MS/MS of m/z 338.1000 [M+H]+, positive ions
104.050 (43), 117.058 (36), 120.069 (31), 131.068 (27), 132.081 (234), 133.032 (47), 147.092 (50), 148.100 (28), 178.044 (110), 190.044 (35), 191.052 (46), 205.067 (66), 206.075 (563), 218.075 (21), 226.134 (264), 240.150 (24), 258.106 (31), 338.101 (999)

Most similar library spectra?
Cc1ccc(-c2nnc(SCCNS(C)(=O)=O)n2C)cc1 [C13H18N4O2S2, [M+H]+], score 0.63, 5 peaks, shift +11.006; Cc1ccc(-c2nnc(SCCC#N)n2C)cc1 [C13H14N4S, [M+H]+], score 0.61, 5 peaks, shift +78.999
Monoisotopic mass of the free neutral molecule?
337.0919
Possible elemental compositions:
C23H15NS (+0.6 ppm), C15H16F5NS (+1.1 ppm), C15H19N3O2S2 (+2.5 ppm), C9H21F2N3O4S2 (-4.2 ppm), C17H20ClNO2S (+7.1 ppm); 82 CHNOPSFCl formulas within 10 ppm
So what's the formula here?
C15H19N3O2S2
Any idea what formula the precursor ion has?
C15H20N3O2S2+
Which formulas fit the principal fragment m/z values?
258.106 C14H16N3S+; 206.075 C10H12N3S+; 190.044 C9H8N3S+; 178.044 C8H8N3S+; 133.032 C5H9O2S+
Propose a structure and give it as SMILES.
CCc1ccc(-c2nnc(SCC3(C)CS(=O)(=O)C3)[nH]2)cc1
Instrument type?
Bruker timsTOF Pro 2
Collision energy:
stepped 20/40/60 eV
Collision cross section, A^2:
179.6
